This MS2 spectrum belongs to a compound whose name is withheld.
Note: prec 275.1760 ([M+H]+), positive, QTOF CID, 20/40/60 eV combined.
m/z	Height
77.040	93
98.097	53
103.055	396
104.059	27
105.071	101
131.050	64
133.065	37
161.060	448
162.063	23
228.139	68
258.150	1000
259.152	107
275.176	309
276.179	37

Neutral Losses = H3N (ammonia) to 258.150
Formula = C16H22N2O2
Smiles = O1CCc2c(cccc2C(=O)N2CCCCC2CN)C1
